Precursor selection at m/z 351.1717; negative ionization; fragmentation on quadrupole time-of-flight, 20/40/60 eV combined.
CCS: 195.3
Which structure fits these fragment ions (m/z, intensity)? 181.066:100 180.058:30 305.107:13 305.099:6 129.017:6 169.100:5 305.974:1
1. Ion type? [M-H]-
2. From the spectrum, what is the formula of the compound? C21H24N2O3
3. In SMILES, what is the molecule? CC(NC(=O)C1c2ccccc2Oc2ccccc21)C(=O)NC(C)(C)C
4. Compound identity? N-tert-butyl-2-[(9H-xanthen-9-yl)formamido]propanamide
